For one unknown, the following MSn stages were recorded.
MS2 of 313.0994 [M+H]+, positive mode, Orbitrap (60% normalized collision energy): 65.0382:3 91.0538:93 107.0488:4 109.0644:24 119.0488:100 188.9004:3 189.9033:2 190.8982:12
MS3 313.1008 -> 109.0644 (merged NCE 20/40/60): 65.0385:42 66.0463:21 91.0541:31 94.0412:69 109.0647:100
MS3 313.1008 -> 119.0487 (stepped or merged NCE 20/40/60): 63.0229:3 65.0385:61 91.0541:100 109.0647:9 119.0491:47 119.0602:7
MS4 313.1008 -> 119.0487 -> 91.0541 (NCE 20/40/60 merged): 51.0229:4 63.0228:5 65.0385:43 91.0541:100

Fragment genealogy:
C17H17N2O2S+ -(C9H10N2OS)-> C8H7O+ -(CO)-> C7H7+
State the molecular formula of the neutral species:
C17H16N2O2S
SMILES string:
CCOc1ccc2nc(NC(=O)c3ccccc3C)sc2c1
